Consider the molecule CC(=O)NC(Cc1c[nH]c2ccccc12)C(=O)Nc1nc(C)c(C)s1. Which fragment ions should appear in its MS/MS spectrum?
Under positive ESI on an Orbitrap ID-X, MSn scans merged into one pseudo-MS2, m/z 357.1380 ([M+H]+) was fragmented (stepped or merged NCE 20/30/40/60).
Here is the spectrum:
INTENSE (>30%): [129.048 [C5H9N2S+], 132.081 [C9H10N+], 159.092 [C10H11N2+], 117.057 [C8H7N+], 87.026]
MODERATE (5-30%): [153.048 [C7H9N2S+], 115.054 [C9H7+], 53.039, 130.065 [C9H8N+], 44.979, 169.076 [C11H9N2+], 96.068, 170.060 [C11H8NO+], 46.995, 58.995, 142.065 [C10H8N+]]
